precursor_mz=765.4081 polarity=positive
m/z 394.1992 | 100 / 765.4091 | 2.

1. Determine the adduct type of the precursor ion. [2M+Na]+
2. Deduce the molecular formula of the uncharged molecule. C22H29NO4
3. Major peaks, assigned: 394.1992 C22H29NNaO4+
4. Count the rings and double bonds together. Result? 9
5. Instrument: Bruker timsTOF Pro 2
6. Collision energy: 20 eV
7. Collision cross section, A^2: 285.2
